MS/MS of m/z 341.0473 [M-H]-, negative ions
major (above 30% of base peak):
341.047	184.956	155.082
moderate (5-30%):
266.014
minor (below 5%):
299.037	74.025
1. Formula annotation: C15H16Cl2N2O3
2. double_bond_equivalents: 8
3. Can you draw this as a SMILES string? Clc1cc(CC(=O)N2CCC3OCC(=O)NC3C2)ccc1Cl
4. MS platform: Bruker timsTOF Pro 2
5. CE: 20 eV
6. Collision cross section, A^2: 179.7
